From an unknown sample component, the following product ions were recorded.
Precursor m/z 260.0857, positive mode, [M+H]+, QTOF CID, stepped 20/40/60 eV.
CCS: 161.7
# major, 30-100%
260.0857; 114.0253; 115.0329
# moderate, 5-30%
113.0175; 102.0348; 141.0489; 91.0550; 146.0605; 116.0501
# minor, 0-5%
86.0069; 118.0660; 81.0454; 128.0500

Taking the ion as [M+H]+, the neutral mass is 260.0857 - 1.0073 = 259.0784 Da.
Exam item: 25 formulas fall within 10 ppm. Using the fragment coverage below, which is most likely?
C13H13N3OS +1.9 ppm, 98%
C10H14FN3O2S -2.5 ppm, 96%
C8H13F4N3S +6.9 ppm, 76%
Tied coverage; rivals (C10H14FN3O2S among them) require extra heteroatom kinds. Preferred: C13H13N3OS, +1.9 ppm, RDBE 9.
Interpretation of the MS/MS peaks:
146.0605 C9H8NO+, loss of C4H6N2S
141.0489 C6H9N2S+, loss of C7H5NO
115.0329 C4H7N2S+, loss of C9H7NO
114.0253 C4H6N2S+, loss of C9H8NO
113.0175 C4H5N2S+, loss of C9H9NO
102.0348 C7H4N+, loss of C6H10N2OS
91.0550 C7H7+, loss of C6H7N3OS
Observed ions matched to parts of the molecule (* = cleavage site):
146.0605 *CCOc1ccc(C#N)cc1
141.0489 *CCSc1nccn1C
115.0329 *Sc1nccn1C
114.0253 *Sc1nccn1C
The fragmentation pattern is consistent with O(CCSc1nccn1C)c1ccc(C#N)cc1, formula C13H13N3OS.
